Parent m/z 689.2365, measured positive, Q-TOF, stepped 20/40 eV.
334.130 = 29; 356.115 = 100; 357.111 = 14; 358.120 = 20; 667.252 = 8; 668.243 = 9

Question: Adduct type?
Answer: [2M+Na]+
Question: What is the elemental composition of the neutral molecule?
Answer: C18H15N5O2
